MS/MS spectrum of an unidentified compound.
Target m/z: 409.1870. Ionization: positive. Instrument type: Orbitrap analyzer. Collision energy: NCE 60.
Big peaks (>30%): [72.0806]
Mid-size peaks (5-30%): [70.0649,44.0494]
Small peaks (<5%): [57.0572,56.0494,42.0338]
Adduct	[M+H]+
Formula	C22H24N4O4
Groups	amide; tertiary amine; benzene ring; pyrazole
Smiles	CN(C)CCOc1cc(-c2cn[nH]c2)ccc1NC(=O)C1COc2ccccc2O1
